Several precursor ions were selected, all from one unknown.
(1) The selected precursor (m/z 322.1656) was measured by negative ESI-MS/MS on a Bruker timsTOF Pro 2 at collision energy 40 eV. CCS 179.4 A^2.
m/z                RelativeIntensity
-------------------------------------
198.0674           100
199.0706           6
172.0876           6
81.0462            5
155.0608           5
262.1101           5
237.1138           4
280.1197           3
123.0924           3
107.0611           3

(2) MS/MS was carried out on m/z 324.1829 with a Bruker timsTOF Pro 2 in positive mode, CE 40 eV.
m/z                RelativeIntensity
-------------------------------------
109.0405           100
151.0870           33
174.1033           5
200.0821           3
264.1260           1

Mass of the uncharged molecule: 323.1729 from 322.1656 as [M-H]-; 323.1756 from 324.1829 as [M+H]+.
formula: C18H21N5O
fragments: from the [M+H]+ precursor, 174.1033 C10H12N3+; 151.0870 C8H11N2O+; 109.0405 C5H5N2O+
smiles: Cc1ccc(-c2ncc[nH]2)cc1NC(=O)c1cc(C)n(C(C)C)n1
